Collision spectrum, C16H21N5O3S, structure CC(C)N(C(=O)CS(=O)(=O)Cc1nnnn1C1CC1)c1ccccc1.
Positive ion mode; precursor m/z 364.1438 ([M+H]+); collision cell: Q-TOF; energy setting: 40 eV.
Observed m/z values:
{92.0505: 27 = C6H6N+; 94.0663: 82 = C6H8N+; 95.0614: 29; 118.0660: 30 = C8H8N+; 120.0453: 100 = C7H6NO+; 134.0972: 26 = C9H12N+; 135.0682: 37; 145.9909: 28}
CCS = 181.7
